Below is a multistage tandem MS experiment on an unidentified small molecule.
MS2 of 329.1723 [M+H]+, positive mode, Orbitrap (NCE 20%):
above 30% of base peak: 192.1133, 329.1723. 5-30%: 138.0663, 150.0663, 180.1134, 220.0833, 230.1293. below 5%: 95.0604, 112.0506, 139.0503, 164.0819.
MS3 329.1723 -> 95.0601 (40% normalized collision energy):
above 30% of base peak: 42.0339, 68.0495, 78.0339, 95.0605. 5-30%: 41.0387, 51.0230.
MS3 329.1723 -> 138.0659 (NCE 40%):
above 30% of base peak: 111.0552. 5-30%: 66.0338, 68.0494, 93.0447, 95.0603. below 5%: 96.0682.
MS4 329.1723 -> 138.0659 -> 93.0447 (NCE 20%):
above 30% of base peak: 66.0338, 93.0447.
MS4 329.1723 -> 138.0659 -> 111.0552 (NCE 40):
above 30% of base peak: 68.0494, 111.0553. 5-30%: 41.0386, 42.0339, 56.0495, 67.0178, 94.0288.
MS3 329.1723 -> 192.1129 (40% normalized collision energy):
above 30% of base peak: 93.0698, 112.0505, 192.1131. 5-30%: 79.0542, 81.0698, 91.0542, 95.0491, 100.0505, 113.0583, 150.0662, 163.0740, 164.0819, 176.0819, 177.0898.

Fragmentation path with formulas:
C16H21N6O2+ -(C11H14N4O2)-> C5H7N2+
C16H21N6O2+ -(C10H13N3O)-> C6H8N3O+ -(CH3NO)-> C5H5N2+
C16H21N6O2+ -(C10H13N3O)-> C6H8N3O+ -(CHN)-> C5H7N2O+
C16H21N6O2+ -(C6H7N3O)-> C10H14N3O+
1. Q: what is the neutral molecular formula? C16H20N6O2
2. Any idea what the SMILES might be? Cc1ccnc(C(=O)N2CCC(C3CC3)C2c2n[nH]c(=O)n2C)n1
